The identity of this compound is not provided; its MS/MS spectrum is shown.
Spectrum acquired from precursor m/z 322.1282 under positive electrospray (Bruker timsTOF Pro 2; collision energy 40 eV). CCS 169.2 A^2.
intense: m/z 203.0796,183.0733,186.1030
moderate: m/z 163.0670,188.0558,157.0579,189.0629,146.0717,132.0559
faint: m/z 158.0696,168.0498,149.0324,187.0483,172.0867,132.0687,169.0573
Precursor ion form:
[M+H]+
What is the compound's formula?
C15H14F3N5
Molecular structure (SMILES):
N#Cc1ccnc(N2CCCC(c3ncc(C(F)(F)F)[nH]3)C2)c1
